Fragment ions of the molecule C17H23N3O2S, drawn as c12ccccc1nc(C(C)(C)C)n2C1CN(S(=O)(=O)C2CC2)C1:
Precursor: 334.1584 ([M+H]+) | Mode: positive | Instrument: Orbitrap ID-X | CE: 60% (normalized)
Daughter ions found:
tall [>30%]: [41.038 [C3H5+], 42.034 [C2H4N+], 54.034 [C3H4N+], 56.049 [C3H6N+], 105.000 [C3H5O2S+], 201.139 [C13H17N2+]]
medium [5-30%]: [53.002, 55.018, 61.010 [C2H5S+], 67.054, 91.054, 107.016 [C3H7O2S+], 159.091 [C10H11N2+], 160.042 [C6H10NO2S+], 175.123 [C11H15N2+], 187.123 [C12H15N2+]]
